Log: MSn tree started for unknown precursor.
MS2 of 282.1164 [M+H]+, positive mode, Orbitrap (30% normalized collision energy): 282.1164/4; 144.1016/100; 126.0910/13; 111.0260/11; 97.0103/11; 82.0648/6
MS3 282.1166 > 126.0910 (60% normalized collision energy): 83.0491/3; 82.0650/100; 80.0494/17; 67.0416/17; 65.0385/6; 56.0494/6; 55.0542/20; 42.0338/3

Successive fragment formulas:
C14H20NO3S+ -(C7H8O2S)-> C7H12NO+
FORMULA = C14H19NO3S
SMILES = O=C(O)CC1CCN(C(=O)CCc2ccsc2)CC1
